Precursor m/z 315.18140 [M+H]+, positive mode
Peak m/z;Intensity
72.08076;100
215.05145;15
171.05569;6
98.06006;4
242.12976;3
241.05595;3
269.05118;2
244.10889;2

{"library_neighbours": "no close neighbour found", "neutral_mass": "314.1743", "formula": "C17H22N4O2", "fragments": "171.05569 C10H7N2O+; 98.06006 C5H8NO+; 72.08076 C4H10N+", "rdbe": "9", "smiles": "N1(C(=O)Nc2ccc3c(ccn3CC(=O)N(C)C)c2)CCCC1", "instrument": "Orbitrap ID-X", "collision_energy": "NCE 30%"}
